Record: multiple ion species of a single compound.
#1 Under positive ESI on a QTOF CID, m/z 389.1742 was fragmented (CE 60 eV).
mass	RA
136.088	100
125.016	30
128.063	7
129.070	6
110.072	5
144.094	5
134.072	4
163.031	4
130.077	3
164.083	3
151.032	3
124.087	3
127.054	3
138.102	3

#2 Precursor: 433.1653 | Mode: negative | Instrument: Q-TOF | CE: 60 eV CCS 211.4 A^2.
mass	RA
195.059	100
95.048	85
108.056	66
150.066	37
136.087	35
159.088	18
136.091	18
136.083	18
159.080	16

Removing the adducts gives 388.1669 from 389.1742 as [M+H]+, 388.1671 from 433.1653 as [M+HCOO]-.
FORMULA	C20H25ClN4O2
FRAGMENTS	from the [M+H]+ precursor, 136.088 C7H10N3+; 129.070 C10H9+; 128.063 C10H8+; 125.016 C7H6Cl+; 110.072 C5H8N3+
SMILES	Cc1nnc2n1CC(C(=O)NCC1(c3cccc(Cl)c3)CCOCC1)CC2
NAME	N-{[4-(3-chlorophenyl)oxan-4-yl]methyl}-3-methyl-5H,6H,7H,8H-[1,2,4]triazolo[4,3-a]pyridine-6-carboxamide
